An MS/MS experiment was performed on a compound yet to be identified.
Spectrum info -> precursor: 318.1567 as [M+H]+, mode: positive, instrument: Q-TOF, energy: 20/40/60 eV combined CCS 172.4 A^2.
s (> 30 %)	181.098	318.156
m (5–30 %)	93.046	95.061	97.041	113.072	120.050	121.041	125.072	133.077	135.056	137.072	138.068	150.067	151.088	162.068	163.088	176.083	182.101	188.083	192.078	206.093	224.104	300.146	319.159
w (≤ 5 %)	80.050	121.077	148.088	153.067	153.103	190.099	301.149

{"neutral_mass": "317.1488", "precursor_ion": "C15H20N5O3+", "fragments": "300.146 C15H18N5O2+; 181.098 C9H13N2O2+; 176.083 C9H10N3O+; 138.068 C6H8N3O+; 121.041 C6H5N2O+", "neutral_losses": "H2O (water) to 300.146", "formula": "C15H19N5O3", "rdbe": "9", "groups": "amide, pyrazole", "smiles": "CCn1cc(OC2COCC2NC(=O)c2ccc(C)nn2)cn1", "name": "N-[(3S,4S)-4-[(1-ethyl-1H-pyrazol-4-yl)oxy]oxolan-3-yl]-6-methylpyridazine-3-carboxamide"}
